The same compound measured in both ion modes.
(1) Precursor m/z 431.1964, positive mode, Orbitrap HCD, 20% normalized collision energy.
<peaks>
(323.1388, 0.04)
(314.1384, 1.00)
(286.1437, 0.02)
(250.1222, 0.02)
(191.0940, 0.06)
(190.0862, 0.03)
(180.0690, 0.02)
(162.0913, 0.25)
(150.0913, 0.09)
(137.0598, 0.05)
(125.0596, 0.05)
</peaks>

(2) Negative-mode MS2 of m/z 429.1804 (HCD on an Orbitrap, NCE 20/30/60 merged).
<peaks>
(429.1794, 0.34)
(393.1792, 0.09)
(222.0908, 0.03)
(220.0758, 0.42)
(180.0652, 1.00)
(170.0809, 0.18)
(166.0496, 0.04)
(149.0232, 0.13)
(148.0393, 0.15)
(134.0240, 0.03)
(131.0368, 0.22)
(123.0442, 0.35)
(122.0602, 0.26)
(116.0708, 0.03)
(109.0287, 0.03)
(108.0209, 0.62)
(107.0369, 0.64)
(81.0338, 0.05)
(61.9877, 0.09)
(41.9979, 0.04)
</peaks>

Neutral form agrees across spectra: 430.1891 from 431.1964 as [M+H]+; 430.1877 from 429.1804 as [M-H]-.
{"formula": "C26H26N2O4", "fragments": "from the [M-H]- precursor, 220.0758 C15H10NO-, 180.0652 C9H10NO3-, 123.0442 C7H7O2-, 122.0602 C7H8NO-, 108.0209 C6H4O2-", "smiles": "COc1ccc(C(CNC(=O)COc2ccccc2OC)c2c[nH]c3ccccc23)cc1"}
